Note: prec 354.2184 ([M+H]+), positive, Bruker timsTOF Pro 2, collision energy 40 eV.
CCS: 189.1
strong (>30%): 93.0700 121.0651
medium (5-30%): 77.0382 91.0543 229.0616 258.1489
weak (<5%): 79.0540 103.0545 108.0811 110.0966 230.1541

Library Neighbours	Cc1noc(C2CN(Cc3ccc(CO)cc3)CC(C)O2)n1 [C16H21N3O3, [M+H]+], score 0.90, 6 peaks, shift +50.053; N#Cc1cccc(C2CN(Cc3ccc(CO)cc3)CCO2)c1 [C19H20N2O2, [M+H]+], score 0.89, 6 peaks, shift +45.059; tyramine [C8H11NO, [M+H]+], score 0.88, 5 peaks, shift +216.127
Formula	C21H27N3O2
Precursor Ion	C21H28N3O2+
Fragments	121.0651 C8H9O+; 110.0966 C7H12N+; 93.0700 C7H9+; 91.0543 C7H7+; 79.0540 C6H7+; 77.0382 C6H5+
Smiles	OCc1ccc(CN2CC3CCCC3(c3nc(CC4CC4)no3)C2)cc1
